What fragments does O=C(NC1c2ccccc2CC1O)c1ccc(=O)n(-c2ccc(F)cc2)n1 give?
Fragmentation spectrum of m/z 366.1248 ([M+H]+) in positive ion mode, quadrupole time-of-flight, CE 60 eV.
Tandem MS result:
- Major (above 30% of base peak): 105.070 [C8H9+] / 133.065 [C9H9O+] / 95.029 [C6H4F+] / 115.055 / 77.039 [C6H5+]
- Moderate (5-30%): 133.045 / 103.054 [C8H7+] / 79.054 [C6H7+]
